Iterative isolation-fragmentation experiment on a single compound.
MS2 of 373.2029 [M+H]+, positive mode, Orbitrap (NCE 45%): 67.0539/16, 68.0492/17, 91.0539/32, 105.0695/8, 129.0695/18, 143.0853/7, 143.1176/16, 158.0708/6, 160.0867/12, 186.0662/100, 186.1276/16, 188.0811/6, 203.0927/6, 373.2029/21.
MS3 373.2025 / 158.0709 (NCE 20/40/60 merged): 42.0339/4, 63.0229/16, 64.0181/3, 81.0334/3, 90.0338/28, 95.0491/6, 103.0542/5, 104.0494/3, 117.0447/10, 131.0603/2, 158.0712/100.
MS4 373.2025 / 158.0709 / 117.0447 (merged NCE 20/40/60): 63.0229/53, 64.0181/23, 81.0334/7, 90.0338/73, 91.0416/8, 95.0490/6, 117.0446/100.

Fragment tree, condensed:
C23H25N4O+, minus C14H17NO gives C9H8N3+, minus C2H3N gives C7H5N2+
1. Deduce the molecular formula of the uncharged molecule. C23H24N4O
2. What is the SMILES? Cc1nc(-c2ccc(C(=O)N3C4CCC3CC(c3ccccc3)C4)cc2)n[nH]1
3. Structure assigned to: (1R,3R,5S)-8-[4-(5-methyl-4H-1,2,4-triazol-3-yl)benzoyl]-3-phenyl-8-azabicyclo[3.2.1]octane
